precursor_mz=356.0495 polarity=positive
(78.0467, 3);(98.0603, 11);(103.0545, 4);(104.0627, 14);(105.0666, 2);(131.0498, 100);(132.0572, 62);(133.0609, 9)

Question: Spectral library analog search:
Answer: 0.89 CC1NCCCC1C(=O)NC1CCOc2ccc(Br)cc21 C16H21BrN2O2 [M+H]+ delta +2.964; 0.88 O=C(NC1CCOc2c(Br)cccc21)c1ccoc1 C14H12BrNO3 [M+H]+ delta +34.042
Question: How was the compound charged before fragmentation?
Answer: [M+H]+
Question: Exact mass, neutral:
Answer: 355.0419
Question: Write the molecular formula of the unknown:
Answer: C15H18BrNO4
Question: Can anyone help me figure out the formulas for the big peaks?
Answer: 132.0572 C9H8O+, 131.0498 C9H7O+, 104.0627 C8H8+, 103.0545 C8H7+, 98.0603 C5H8NO+
Question: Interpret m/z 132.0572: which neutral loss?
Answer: C6H11BrNO3
Question: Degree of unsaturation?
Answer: 7
Question: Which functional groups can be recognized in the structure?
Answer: amide; alcohol; benzene ring; aryl bromide
Question: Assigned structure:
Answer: O=C(NC1CCOc2c(Br)cccc21)C1(O)CCOCC1
Question: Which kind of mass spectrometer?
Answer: Bruker timsTOF Pro 2
Question: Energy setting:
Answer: 60 eV
Question: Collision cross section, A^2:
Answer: 174.9
